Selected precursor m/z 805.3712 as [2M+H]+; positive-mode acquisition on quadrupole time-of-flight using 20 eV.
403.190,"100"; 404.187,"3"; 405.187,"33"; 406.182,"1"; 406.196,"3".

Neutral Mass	402.1823
Formula	C21H27ClN4O2
